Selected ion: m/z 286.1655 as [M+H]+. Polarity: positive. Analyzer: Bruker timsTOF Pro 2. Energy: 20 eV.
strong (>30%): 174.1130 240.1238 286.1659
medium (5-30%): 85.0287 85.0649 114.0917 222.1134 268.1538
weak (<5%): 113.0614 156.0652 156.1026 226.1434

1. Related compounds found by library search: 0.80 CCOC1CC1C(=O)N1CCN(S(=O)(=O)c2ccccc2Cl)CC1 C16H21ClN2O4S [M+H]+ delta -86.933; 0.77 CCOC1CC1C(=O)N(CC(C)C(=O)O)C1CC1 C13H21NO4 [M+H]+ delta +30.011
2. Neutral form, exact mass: 285.1576
3. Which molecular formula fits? C14H23NO5
4. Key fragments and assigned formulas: 268.1538 C14H22NO4+; 240.1238 C12H18NO4+; 222.1134 C12H16NO3+; 174.1130 C8H16NO3+; 114.0917 C6H12NO+
5. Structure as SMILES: CCOC1CC1C(=O)N(CCC(=O)O)CC1CCCO1
